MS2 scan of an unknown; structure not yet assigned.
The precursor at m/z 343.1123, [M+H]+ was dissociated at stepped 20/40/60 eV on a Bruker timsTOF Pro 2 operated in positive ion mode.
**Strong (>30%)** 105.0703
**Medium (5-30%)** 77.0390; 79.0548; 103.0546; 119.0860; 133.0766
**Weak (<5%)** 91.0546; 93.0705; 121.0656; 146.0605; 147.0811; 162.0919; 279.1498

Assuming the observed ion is [M+H]+, M is 343.1123 - 1.0073 = 342.1050 Da.
Elemental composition C18H18N2O3S (+3.5 ppm, RDBE 11), picked from 87 formulas within 10 ppm.
MS2 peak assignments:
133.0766 C8H9N2+, loss of C10H10O3S
105.0703 C8H9+, loss of C10H10N2O3S
103.0546 C8H7+, loss of C10H12N2O3S
91.0546 C7H7+, loss of C11H12N2O3S; benzyl/tropylium
79.0548 C6H7+, loss of C12H12N2O3S
77.0390 C6H5+, loss of C12H14N2O3S; phenyl
Candidate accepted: c1ccc(CS(=O)(=O)Cc2nc(-c3cccc(C)c3)no2)cc1C, C18H18N2O3S.
